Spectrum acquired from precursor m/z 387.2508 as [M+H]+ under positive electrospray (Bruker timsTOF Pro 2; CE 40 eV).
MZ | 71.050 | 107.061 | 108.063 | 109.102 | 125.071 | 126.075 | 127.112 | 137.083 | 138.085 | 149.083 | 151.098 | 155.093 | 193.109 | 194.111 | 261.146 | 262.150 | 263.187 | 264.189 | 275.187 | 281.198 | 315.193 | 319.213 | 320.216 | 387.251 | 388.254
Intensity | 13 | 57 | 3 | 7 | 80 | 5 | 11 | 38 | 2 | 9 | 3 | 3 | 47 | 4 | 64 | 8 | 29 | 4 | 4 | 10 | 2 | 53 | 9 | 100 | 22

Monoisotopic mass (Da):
386.2430
Q: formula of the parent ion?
C20H31N6O2+
Exercise: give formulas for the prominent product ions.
319.213 C17H27N4O2+, 261.146 C12H17N6O+, 193.109 C9H13N4O+, 125.071 C6H9N2O+, 107.061 C6H7N2+
Give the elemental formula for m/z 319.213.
C17H27N4O2+
Product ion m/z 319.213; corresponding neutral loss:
C3H4N2
What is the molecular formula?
C20H30N6O2
Degrees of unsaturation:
9
functional_groups:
aniline nitrogen; morpholine; pyrazole; pyrimidine
Structure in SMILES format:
CC(C)C1OCCCC1Nc1ccnc(N2CCOC(Cn3cccn3)C2)n1
